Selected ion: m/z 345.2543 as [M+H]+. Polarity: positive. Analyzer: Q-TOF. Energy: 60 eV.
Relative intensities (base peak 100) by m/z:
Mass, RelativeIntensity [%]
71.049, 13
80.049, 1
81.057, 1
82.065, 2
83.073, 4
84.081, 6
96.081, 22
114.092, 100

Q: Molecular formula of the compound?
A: C21H32N2O2
Q: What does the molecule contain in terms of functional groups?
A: amide, alcohol, tertiary amine, benzene ring, piperidine, pyrrolidine
Q: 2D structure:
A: Cc1ccc(CCC2CCN(C(=O)CN3CCC(CO)C3)CC2)cc1
